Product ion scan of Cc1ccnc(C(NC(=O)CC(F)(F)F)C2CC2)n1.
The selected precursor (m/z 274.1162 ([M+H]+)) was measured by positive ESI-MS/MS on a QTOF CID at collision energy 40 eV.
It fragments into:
strong (>30%): 132.069 [C8H8N2+] 147.092
medium (5-30%): 122.072 131.061 145.077
weak (<5%): 95.061 120.082
Ion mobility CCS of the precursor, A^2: 155.9
